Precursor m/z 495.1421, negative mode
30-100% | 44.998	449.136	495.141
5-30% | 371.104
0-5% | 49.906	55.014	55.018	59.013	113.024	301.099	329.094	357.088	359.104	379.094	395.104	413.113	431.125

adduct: [M+HCOO]-
candidate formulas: C23H27ClO7 (-1.4 ppm), C21H27Cl2F3N2O (-3.0 ppm), C14H21ClF2N10O3 (-3.5 ppm); 138 CHNOPSFCl formulas within 5 ppm
formula: C23H27ClO7
class: Carbohydrates and carbohydrate conjugates
smiles: c1cc(Cl)c(Cc2ccc(OC3CCOC3)cc2)cc1C1OC(CO)C(O)C(O)C1O
name: Empagliflozin
instrument: Orbitrap ID-X, MSn scans merged into one pseudo-MS2
collision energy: merged NCE 15/20/40/60
